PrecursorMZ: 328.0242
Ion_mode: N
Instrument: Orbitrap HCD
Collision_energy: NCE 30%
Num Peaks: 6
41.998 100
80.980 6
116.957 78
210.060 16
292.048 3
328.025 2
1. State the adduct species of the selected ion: [M-H]-
2. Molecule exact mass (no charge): 329.0311
3. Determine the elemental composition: C14H16ClNO2S2
4. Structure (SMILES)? O=C(NCCC(CCO)c1cccs1)c1ccc(Cl)s1
